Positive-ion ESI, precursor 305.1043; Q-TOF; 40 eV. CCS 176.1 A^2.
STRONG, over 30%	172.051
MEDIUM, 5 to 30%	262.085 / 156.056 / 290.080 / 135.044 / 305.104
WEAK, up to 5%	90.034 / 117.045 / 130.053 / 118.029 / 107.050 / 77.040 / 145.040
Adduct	[M+H]+
Neutral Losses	CH3 (a methyl radical) to 290.080
Formula	C17H12N4O2
Smiles	COc1ccc(-c2nc(-c3ccc4nccnc4c3)no2)cc1
